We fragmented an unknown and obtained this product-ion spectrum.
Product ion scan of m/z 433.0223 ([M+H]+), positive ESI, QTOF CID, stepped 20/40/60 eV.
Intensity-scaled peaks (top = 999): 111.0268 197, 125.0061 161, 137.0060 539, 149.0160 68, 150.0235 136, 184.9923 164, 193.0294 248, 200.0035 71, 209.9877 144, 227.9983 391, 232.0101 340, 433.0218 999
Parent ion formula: C17H19Cl2N2O3S2+
Major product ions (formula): 232.0101 C8H10NO3S2+; 227.9983 C10H8Cl2NO+; 137.0060 C7H5OS+
Which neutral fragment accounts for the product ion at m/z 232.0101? C9H9Cl2N
Formula: C17H18Cl2N2O3S2
Identify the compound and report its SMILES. C(Cc1ccc(C(=O)N2CCc3c(ccc(Cl)c3Cl)C2)s1)NS(C)(=O)=O
Assigned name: N-{2-[5-(5,6-dichloro-1,2,3,4-tetrahydroisoquinoline-2-carbonyl)thiophen-2-yl]ethyl}methanesulfonamide
